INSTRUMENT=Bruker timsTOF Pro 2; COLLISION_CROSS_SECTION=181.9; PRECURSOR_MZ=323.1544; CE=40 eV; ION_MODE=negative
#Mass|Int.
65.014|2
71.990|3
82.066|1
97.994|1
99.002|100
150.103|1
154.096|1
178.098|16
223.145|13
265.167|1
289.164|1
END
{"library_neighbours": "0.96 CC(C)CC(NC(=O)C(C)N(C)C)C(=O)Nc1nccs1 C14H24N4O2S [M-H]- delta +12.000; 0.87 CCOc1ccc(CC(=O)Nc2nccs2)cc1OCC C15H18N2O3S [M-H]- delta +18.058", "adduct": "[M-H]-", "neutral_mass": "324.1620", "candidate_formulas": "C15H24N4O2S (-1.0 ppm), C12H22F2N4O4 (+2.4 ppm), C15H21FN4O3 (+5.9 ppm), C15H29FO2S2 (+7.3 ppm); 32 CHNOPSFCl formulas within 10 ppm", "formula": "C15H24N4O2S", "precursor_ion": "C15H23N4O2S-", "fragments": "223.145 C12H19N2O2-, 178.098 C9H12N3O-, 99.002 C3H3N2S-", "groups": "amide, tertiary amine, pyrrolidine, thiazole", "smiles": "CC(C)CC(NC(=O)C1CCCN1C)C(=O)Nc1nccs1"}
